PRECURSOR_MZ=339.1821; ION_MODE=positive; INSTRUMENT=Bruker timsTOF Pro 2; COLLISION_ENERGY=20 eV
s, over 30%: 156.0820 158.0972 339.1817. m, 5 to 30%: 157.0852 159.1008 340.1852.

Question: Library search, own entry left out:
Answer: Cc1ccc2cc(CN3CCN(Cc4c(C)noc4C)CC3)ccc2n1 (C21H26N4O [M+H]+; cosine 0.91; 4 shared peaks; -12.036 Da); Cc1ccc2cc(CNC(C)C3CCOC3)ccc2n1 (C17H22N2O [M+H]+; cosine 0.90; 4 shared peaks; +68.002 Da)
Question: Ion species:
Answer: [M+H]+
Question: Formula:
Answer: C19H22N4O2
Question: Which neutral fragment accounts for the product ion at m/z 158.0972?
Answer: C8H11N3O2
Question: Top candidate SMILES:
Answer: c1(CN2CC(C)OC(c3nnc(C)o3)C2)cnc2ccc(C)cc2c1
